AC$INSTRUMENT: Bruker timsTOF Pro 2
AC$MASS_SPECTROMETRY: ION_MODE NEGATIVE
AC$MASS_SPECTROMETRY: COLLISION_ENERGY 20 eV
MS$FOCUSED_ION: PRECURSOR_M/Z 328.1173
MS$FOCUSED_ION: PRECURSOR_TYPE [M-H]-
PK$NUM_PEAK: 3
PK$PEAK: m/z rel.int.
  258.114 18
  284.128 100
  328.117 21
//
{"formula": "C18H19NO5", "groups": "carboxylic acid; tertiary amine; benzene ring; pyrrolidine; furan", "name": "3-{[2-(2,3-dihydro-1,4-benzodioxin-5-yl)pyrrolidin-1-yl]methyl}furan-2-carboxylic acid", "smiles": "O=C(O)c1occc1CN1CCCC1c1cccc2c1OCCO2"}
